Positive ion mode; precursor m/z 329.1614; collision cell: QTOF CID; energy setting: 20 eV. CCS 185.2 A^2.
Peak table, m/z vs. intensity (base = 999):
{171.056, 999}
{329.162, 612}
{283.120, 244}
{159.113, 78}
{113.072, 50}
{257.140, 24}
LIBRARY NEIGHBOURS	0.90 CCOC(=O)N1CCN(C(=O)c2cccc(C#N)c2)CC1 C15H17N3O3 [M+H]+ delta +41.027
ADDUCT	[M+H]+
CANDIDATE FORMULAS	C11H26Cl2N6O (-1.2 ppm), C17H20N4O3 (+1.8 ppm), C14H24ClF3N2O (+3.7 ppm), C12H29ClN4S2 (+5.8 ppm), C14H24N4O3S (-8.5 ppm); 45 CHNOPSFCl formulas within 10 ppm
FORMULA	C17H20N4O3
FRAGMENTS	283.120 C15H15N4O2+; 171.056 C10H7N2O+; 159.113 C7H15N2O2+
NEUTRAL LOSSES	C2H6O (ethanol) to 283.120
GROUPS	amide; carbamate; benzene ring; piperazine; pyrazole
SMILES	CCOC(=O)N1CCN(C(=O)c2cc(-c3ccccc3)[nH]n2)CC1
NAME	ethyl 4-(5-phenyl-1H-pyrazole-3-carbonyl)piperazine-1-carboxylate
